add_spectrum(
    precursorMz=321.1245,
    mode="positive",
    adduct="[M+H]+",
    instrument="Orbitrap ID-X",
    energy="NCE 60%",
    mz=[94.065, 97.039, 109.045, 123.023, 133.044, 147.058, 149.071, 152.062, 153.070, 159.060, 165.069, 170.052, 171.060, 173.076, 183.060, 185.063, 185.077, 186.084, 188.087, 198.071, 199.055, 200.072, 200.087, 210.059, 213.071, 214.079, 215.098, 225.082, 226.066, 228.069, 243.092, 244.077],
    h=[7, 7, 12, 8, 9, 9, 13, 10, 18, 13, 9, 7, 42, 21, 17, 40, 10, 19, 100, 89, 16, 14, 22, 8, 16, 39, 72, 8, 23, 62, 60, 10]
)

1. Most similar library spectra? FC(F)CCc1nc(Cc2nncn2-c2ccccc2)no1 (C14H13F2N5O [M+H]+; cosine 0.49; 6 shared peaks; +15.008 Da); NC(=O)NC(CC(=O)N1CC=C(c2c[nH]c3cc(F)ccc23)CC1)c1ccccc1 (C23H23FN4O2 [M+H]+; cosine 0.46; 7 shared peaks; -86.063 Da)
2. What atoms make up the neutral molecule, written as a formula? C16H17FN2O4
3. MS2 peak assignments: 243.092 C14H12FN2O+, 228.069 C13H9FN2O+, 226.066 C14H9FNO+, 215.098 C13H12FN2+, 173.076 C12H10F+, 159.060 C11H8F+, 149.071 C8H9N2O+, 109.045 C7H6F+
4. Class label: Benzene and substituted derivatives / Halobenzenes
5. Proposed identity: methyl 4-(3-fluorophenyl)-3,6-dihydroxy-6-methyl-4,5,6,7-tetrahydro-1H-indazole-5-carboxylate
6. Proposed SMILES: COC(=O)C1C(c2cccc(F)c2)c2c([nH][nH]c2=O)CC1(C)O
